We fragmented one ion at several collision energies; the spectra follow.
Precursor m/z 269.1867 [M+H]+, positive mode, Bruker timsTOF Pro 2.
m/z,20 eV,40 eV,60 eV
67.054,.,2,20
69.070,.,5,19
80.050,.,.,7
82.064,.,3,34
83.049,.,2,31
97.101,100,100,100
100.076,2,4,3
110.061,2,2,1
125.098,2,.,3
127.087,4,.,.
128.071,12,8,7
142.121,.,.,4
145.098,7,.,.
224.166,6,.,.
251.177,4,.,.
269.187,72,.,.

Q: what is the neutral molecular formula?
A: C14H24N2O3
Q: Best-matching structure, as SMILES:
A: C1CCC(CC)(C(=O)NCC2CCC(C(N)=O)O2)C1
